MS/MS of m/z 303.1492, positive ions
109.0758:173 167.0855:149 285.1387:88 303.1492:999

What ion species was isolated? [M+H]+. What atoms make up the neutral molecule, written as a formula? C20H18N2O. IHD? 13. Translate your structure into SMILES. Cc1ccc(NC(=O)Cc2ccc(-c3ccccc3)cc2)nc1. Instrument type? Orbitrap ID-X. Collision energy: NCE 20%.
